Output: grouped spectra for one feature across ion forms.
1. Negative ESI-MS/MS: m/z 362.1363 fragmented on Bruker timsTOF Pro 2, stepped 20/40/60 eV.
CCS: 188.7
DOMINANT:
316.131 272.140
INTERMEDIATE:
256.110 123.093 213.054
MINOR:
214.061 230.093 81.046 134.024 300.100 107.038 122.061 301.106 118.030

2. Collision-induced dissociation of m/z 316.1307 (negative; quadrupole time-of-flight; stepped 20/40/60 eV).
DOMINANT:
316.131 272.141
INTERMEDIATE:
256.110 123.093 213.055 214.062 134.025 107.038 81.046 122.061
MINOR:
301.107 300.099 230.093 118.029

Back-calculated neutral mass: 317.1381 from 362.1363 as [M+HCOO]-; 317.1380 from 316.1307 as [M-H]-.
Formula:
C16H19N3O4
Identify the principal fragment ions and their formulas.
from the [M-H]- precursor, 272.141 C15H18N3O2-, 256.110 C14H14N3O2-, 214.062 C11H8N3O2-, 134.025 C7H4NO2-, 123.093 C7H11N2-
Assigned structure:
COc1cc(NC(=O)c2cn(C(C)C)nc2C)ccc1C(=O)O
